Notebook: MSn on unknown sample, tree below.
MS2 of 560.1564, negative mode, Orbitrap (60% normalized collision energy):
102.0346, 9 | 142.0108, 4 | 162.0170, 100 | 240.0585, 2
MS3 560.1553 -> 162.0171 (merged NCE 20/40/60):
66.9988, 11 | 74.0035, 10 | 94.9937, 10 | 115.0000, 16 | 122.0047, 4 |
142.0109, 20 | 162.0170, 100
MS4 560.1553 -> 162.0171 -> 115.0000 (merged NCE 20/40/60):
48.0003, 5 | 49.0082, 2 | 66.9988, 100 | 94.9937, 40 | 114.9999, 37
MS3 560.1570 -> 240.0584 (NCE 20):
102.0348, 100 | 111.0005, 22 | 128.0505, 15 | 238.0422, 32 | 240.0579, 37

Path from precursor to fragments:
C28H26ClF3N3O4- -(C22H23ClN2O3)-> C6H3F3NO- -(CH2FN)-> C5HF2O-
C28H26ClF3N3O4- -(C13H15F3N2O4)-> C15H11ClN-
ADDUCT: [M+HCOO]-
FORMULA: C27H25ClF3N3O2
CLASS: Phenylpropanoids and polyketides > Stilbenes
SMILES: CC(NC(=O)C(C)(C)Oc1ccc(C(F)(F)F)cn1)C(Cc1ccc(Cl)cc1)c1cccc(C#N)c1
